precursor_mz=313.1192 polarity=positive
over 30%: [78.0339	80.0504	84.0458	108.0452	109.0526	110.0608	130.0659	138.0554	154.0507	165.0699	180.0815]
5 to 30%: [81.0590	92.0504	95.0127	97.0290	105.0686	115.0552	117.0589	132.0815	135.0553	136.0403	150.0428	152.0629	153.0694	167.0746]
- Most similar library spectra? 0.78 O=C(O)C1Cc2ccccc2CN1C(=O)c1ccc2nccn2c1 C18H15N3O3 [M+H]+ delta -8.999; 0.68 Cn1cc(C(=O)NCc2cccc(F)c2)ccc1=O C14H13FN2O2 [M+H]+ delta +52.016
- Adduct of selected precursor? [M+H]+
- Possible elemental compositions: C17H22ClFS (+1.4 ppm), C17H16N2O4 (+2.9 ppm), C7H17ClF4N6O (+9.8 ppm); 53 CHNOPSFCl formulas within 10 ppm
- Best-fit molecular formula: C17H16N2O4
- Any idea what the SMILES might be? Cn1cc(C(=O)N2Cc3ccccc3CC2C(=O)O)ccc1=O
- Molecule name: 2-(1-methyl-6-oxo-1,6-dihydropyridine-3-carbonyl)-1,2,3,4-tetrahydroisoquinoline-3-carboxylic acid
- Instrument: Bruker timsTOF Pro 2
- Energy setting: 60 eV
- CCS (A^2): 177.2
